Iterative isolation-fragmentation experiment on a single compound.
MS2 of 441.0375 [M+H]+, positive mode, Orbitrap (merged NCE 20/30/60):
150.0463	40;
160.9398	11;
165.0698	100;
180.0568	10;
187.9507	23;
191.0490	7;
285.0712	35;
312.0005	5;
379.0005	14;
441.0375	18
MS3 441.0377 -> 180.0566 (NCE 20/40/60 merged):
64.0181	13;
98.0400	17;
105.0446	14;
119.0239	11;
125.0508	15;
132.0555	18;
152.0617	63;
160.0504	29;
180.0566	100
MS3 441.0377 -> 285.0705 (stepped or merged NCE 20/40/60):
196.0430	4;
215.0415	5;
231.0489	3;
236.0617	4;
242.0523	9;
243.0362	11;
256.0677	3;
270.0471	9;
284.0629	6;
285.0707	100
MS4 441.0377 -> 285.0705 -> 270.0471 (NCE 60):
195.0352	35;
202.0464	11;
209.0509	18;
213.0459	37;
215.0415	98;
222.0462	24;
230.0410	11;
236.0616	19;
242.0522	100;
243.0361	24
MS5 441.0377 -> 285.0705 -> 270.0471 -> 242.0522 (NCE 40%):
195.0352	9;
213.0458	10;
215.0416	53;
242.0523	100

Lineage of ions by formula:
C17H16BrF2N4O3+ -(C9H9BrFNO2)-> C8H7FN3O+
Formula: C17H15BrF2N4O3
Class: Benzoic acids and derivatives
Smiles: Cn1cnc2c(F)c(Nc3ccc(Br)cc3F)c(C(=O)NOCCO)cc21
Name: Binimetinib
